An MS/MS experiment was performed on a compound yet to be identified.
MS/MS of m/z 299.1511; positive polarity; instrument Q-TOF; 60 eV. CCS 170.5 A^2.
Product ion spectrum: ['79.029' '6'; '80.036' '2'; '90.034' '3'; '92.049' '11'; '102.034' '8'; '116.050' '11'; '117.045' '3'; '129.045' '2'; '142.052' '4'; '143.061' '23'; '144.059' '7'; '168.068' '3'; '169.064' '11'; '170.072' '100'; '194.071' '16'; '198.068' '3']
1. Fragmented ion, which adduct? [M+H]+
2. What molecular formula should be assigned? C16H18N4O2
3. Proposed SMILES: CC1(CNC(=O)c2cccc(Nc3ncccn3)c2)COC1
